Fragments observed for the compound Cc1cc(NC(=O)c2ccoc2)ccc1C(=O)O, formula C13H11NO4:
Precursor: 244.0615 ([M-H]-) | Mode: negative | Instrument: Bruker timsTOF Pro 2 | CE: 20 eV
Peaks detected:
mz,intensity
67.0197,3
106.0666,5
132.0455,4
150.0562,10
172.0759,5
200.0722,100
244.0618,50
CCS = 153.7
